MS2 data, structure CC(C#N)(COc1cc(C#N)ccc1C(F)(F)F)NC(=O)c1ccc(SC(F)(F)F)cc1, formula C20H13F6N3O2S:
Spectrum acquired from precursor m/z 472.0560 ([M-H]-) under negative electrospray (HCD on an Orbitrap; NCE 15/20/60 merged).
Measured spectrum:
118.010 3
138.016 7
146.005 7
166.011 15
186.017 100
